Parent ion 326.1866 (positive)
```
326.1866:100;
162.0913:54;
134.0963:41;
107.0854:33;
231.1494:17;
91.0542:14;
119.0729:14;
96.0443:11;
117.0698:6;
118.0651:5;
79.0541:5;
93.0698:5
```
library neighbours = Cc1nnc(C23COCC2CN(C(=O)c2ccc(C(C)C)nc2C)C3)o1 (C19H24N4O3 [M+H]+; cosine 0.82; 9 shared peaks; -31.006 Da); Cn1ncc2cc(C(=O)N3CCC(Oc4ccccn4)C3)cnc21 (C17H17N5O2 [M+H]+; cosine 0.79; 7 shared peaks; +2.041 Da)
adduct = [M+H]+
formula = C19H23N3O2
fragments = 231.1494 C14H19N2O+; 162.0913 C10H12NO+; 134.0963 C9H12N+
smiles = Cc1nc(C(C)C)ccc1C(=O)N1CCC(Oc2ccccn2)C1
instrument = Orbitrap ID-X, MSn scans merged into one pseudo-MS2
collision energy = NCE 15/20/30/40/60 merged
